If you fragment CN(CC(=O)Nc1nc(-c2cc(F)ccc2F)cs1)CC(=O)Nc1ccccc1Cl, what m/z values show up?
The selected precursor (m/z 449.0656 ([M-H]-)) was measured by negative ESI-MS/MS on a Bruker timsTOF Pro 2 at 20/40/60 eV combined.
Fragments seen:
211.0151	999 C9H5F2N2S-
191.0095	455
449.0664	382 C20H16ClF2N4O2S-
126.0123	55
294.0516	43 C13H10F2N3OS-
190.0009	41
209.0488	41 C10H10ClN2O-
166.0065	35 C8H5ClNO-
210.0064	21
71.9917	21
